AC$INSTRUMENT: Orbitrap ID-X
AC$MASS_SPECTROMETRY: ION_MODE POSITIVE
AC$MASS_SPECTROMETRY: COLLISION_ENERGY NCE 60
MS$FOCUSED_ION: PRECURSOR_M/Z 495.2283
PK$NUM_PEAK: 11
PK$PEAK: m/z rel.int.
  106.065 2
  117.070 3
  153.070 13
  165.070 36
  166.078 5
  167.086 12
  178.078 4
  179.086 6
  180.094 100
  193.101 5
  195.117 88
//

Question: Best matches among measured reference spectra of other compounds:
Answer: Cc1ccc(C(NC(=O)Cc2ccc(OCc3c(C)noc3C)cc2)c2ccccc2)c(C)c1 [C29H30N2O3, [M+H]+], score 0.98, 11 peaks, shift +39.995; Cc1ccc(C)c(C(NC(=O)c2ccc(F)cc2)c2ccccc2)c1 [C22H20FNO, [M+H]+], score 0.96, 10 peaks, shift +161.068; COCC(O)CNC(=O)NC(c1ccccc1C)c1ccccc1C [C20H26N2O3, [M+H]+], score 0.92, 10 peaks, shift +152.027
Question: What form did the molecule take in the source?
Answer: [M+H]+
Question: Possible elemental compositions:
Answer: C22H32FN6O4P (+0.7 ppm), C31H30N2O4 (+0.9 ppm), C14H35ClN8O9 (-1.1 ppm), C28H34ClF3O2 (+2.2 ppm); 140 CHNOPSFCl formulas within 5 ppm
Question: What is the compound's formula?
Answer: C31H30N2O4
Question: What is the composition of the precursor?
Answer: C31H31N2O4+
Question: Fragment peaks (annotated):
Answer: 195.117 C15H15+; 193.101 C15H13+; 180.094 C14H12+; 179.086 C14H11+; 178.078 C14H10+
Question: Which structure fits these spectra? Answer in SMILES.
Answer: Cc1ccc(C(NC(=O)Cc2ccc3oc(C(O)c4c(C)noc4C)cc3c2)c2ccccc2)c(C)c1
